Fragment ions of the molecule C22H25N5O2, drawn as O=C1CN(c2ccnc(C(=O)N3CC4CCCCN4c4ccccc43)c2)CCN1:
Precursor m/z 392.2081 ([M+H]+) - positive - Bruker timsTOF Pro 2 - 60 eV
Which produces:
188.1312 100 C12H16N2+
187.1237 81 C12H15N2+
176.0825 55 C9H10N3O+
132.0688 53 C8H8N2+
159.0905 26 C10H11N2+
148.0875 19 C8H10N3+
131.0609 18 C8H7N2+
119.0610 17 C7H7N2+
145.0762 15 C9H9N2+
173.1081 14 C11H13N2+
146.0776 10
147.0925 8 C9H11N2+
170.0966 7 C12H12N+
121.0763 6 C7H9N2+
160.0981 6
99.0560 6 C4H7N2O+
107.0609 5 C6H7N2+
186.1160 5 C12H14N2+
158.0860 5 C10H10N2+
135.0563 3 C7H7N2O+
CCS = 193.2
